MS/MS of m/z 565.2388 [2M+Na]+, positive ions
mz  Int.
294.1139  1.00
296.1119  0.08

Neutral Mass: 271.1242
Formula: C13H21NO3S
Fragments: 294.1139 C13H21NNaO3S+
Instrument: Bruker timsTOF Pro 2
Collision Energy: 20 eV
Ccs: 234.5
